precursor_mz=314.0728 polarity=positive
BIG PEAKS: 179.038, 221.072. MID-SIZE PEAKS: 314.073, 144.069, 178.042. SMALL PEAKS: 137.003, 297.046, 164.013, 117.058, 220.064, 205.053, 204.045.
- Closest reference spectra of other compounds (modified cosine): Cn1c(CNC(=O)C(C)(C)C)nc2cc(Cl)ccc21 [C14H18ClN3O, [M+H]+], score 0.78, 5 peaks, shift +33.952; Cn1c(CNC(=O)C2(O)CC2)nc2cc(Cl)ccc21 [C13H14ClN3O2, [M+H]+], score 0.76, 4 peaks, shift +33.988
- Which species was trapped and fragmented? [M+H]+
- Neutral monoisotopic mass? 313.0652
- Chemical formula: C13H16ClN3O2S
- Which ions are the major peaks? 179.038 C9H8ClN2+; 178.042 C10H9ClN+; 144.069 C9H8N2+
- What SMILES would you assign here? C1CN(c2ccc(Cl)cc2C#N)CCN1S(=O)(=O)CC
- MS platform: Bruker timsTOF Pro 2
- CE: stepped 20/40/60 eV
- CCS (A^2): 167.7
